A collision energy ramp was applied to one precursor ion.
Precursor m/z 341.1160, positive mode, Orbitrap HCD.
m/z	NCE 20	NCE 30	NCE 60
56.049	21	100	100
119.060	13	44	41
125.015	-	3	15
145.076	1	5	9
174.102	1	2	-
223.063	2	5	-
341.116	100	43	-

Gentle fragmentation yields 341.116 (C18H18ClN4O+) as the main ion, while stronger fragmentation makes 56.049 (C3H6N+) the main ion.
Ion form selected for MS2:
[M+H]+
Annotated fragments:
125.015 C7H6Cl+, 119.060 C7H7N2+, 56.049 C3H6N+
Write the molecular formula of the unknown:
C18H17ClN4O
Inferred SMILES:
O=C(NCc1ccc(Cl)cc1)N1CC(n2cnc3ccccc32)C1
